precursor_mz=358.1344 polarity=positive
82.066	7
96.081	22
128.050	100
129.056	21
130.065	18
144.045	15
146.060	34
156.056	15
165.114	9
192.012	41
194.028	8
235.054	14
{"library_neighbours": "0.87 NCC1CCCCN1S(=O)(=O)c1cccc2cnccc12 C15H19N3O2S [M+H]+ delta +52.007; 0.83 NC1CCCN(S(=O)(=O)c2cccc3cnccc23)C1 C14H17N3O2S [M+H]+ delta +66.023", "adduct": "[M+H]+", "candidate_formulas": "C17H16F5N3 (+1.9 ppm), C14H18ClF2N7 (-2.5 ppm), C17H19N5O2S (+3.3 ppm), C17H22F2NO3P (-9.6 ppm); 76 CHNOPSFCl formulas within 10 ppm", "formula": "C17H19N5O2S", "fragments": "235.054 C11H11N2O2S+, 192.012 C9H6NO2S+, 130.065 C9H8N+, 128.050 C9H6N+, 96.081 C6H10N+", "rdbe": "11", "smiles": "O=S(=O)(c1cccc2cnccc12)N1CCCC(Cn2cncn2)C1", "name": "5-({3-[(1H-1,2,4-triazol-1-yl)methyl]piperidin-1-yl}sulfonyl)isoquinoline", "instrument": "Bruker timsTOF Pro 2", "collision_energy": "40 eV", "ccs": "180.4"}
